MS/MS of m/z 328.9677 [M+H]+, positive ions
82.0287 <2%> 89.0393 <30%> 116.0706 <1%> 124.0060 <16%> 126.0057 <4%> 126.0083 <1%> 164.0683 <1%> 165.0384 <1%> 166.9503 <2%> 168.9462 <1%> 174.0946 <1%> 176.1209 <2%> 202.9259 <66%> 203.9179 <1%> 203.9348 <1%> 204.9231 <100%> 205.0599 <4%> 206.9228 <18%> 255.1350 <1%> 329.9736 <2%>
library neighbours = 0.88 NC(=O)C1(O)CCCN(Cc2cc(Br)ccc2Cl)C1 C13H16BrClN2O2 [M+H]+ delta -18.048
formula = C12H10BrClN2O2
fragments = 202.9259 C7H5BrCl+, 124.0060 C7H5Cl+, 89.0393 C7H5+
smiles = O=C(Cc1ccon1)NCc1ccc(Br)cc1Cl
name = N-[(4-bromo-2-chlorophenyl)methyl]-2-(1,2-oxazol-3-yl)acetamide
instrument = Bruker timsTOF Pro 2
collision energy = 20/40/60 eV combined
ccs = 164.4
